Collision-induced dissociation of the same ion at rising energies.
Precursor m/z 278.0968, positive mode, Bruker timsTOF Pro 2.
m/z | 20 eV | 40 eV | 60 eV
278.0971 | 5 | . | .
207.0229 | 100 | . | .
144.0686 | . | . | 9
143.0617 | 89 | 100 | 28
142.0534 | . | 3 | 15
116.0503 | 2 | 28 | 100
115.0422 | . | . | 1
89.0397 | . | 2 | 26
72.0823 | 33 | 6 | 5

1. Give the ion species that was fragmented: [M+H]+
2. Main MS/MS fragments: 207.0229 C9H7N2O2S+; 143.0617 C9H7N2+; 142.0534 C9H6N2+; 72.0823 C4H10N+
3. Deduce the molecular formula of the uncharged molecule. C13H15N3O2S
4. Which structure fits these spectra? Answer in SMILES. c1cc(NS(=O)(=O)N2CCCC2)c2ncccc2c1
